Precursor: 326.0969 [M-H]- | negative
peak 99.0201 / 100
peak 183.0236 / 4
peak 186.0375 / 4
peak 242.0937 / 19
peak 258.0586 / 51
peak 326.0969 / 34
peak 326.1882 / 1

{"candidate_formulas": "C17H17N3O2S (+0.1 ppm), C8H19FN7O2PS (-0.3 ppm), C9H19ClFN7OS (-0.8 ppm), C12H20F3N3S2 (-2.7 ppm), C19H18ClNO2 (+4.8 ppm); 29 CHNOPSFCl formulas within 5 ppm", "formula": "C17H17N3O2S", "groups": "amide, benzene ring, indole, thiophene", "smiles": "O=C(CNC(=O)c1cccs1)NCCc1c[nH]c2ccccc12", "instrument": "Orbitrap ID-X", "collision_energy": "NCE 20"}
